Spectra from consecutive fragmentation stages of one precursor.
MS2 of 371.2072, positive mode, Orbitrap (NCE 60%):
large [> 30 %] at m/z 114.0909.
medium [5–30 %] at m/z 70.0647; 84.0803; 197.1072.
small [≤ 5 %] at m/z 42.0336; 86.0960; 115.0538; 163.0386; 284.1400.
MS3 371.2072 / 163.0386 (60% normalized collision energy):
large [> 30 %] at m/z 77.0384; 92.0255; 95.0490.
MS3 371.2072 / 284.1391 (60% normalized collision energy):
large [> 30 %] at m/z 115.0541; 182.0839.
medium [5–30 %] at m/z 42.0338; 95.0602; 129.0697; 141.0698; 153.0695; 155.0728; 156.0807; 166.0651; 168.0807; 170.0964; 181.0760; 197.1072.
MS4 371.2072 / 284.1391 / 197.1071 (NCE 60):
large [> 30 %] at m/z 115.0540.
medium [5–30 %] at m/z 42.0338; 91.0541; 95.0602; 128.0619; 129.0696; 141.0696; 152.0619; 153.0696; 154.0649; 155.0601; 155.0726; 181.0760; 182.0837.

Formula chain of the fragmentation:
C20H27N4O3+, minus C4H9NO gives C16H18N3O2+, minus C3H5NO2 gives C13H13N2+
1. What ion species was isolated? [M+H]+
2. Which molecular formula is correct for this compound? C20H26N4O3
3. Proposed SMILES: Cn1cc(C2CN(C(=O)OCCN3CCOCC3)Cc3ccccc32)cn1
